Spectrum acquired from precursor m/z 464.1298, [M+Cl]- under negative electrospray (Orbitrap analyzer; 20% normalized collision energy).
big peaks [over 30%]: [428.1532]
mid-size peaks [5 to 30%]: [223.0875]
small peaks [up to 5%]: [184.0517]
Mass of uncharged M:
429.1601
Composition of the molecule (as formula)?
C24H20FN5O2
Interpreted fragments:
428.1532 C24H19FN5O2-; 223.0875 C14H11N2O-; 184.0517 C10H6N3O-
Calculate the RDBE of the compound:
17
Structure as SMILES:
CC(NC(=O)c1cn[nH]c1-c1ccccc1F)c1ccc(NC(=O)c2ccncc2)cc1
